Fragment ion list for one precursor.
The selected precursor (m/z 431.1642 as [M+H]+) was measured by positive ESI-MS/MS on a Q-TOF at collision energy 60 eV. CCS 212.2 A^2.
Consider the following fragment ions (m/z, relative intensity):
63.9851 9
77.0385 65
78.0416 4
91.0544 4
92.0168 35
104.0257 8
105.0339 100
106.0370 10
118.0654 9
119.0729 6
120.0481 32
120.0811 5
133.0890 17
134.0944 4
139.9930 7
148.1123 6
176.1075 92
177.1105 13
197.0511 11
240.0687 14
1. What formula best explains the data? C22H26N2O5S
2. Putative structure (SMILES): CCN(CC)S(=O)(=O)c1ccc(C(=O)OCC(=O)N2CCCc3ccccc32)cc1
